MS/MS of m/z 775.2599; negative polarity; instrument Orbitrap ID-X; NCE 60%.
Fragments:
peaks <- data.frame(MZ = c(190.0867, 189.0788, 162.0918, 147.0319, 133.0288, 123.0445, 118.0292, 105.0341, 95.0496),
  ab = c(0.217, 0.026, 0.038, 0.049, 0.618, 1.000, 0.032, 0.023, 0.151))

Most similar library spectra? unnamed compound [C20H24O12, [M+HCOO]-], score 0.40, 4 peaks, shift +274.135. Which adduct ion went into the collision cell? [M+Cl]-. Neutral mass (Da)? 740.2914. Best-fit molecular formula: C37H48N4O8S2. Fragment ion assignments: 190.0867 C11H12NO2-, 162.0918 C10H12NO-, 95.0496 C6H7O-. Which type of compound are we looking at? Carboxylic acids and derivatives / Amino acids, peptides, and analogues. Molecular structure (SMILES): c1(O)ccc(C(NC(=O)COc2cc3c(cc2SC)N(c2ccccc2)CC(CCCC)(CCCC)NS3(=O)=O)C(=O)NC(CC)C(=O)O)cc1. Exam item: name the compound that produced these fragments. Odevixibat.
